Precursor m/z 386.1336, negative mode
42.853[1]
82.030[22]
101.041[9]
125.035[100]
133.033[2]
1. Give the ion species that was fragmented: [M+HCOO]-
2. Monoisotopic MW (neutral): 341.1351
3. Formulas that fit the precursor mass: C16H18F3N3O2 (+0.8 ppm), C13H28ClN3OS2 (-2.4 ppm), C14H23F3NO3P (-4.0 ppm), C14H17F6N3 (+8.0 ppm); 57 CHNOPSFCl formulas within 10 ppm
4. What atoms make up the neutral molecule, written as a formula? C16H18F3N3O2
5. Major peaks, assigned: 125.035 C5H5N2O2-, 82.030 C4H4NO-
6. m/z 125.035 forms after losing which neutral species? C12H14F3NO2
7. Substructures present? amide, urea, benzene ring, trifluoromethyl
8. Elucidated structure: NC(=O)NC1(C(=O)N(Cc2ccc(C(F)(F)F)cc2)C2CC2)CC1
9. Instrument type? Bruker timsTOF Pro 2
10. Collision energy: 60 eV
11. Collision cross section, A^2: 185.3
